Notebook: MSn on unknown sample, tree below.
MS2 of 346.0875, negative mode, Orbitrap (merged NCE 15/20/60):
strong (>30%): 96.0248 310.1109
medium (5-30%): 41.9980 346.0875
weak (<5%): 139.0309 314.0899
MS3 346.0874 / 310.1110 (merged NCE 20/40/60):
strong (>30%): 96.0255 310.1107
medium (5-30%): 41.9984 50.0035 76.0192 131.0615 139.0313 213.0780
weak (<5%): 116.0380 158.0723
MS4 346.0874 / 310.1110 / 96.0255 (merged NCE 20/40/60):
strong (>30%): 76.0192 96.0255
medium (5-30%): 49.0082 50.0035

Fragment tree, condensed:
C16H14ClFN5O-, minus ClH gives C16H13FN5O-, minus C11H10N4O gives C5H3FN-
What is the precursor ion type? [M+Cl]-
Write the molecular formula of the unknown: C16H14FN5O
Give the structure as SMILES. Cn1cc(-c2ncccc2CNC(=O)c2cncc(F)c2)cn1
